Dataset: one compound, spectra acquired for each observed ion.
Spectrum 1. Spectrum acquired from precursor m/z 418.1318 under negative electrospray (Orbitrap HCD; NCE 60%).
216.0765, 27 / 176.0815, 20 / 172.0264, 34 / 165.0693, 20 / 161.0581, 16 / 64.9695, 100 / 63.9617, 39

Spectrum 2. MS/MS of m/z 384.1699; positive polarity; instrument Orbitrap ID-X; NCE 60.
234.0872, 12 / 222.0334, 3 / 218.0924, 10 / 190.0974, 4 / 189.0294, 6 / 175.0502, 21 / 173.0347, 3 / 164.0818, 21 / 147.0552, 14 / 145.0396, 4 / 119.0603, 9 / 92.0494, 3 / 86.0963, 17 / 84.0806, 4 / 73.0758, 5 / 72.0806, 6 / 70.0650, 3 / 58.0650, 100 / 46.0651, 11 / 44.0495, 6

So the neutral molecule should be 383.1624 from 418.1318 as [M+Cl]-, 383.1626 from 384.1699 as [M+H]+.
State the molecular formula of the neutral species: C16H25N5O4S
Q: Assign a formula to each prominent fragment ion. from the [M+H]+ precursor, 175.0502 C9H7N2O2+, 147.0552 C8H7N2O+, 86.0963 C5H12N+, 58.0650 C3H8N+, 46.0651 C2H8N+
Proposed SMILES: Cc1oc(-c2[nH]ncc2C(=O)N(C)C)cc1S(=O)(=O)NCCCN(C)C
Name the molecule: 5-(4-{[3-(DIMETHYLAMINO)PROPYL]SULFAMOYL}-5-METHYLFURAN-2-YL)-N,N-DIMETHYL-1H-PYRAZOLE-4-CARBOXAMIDE
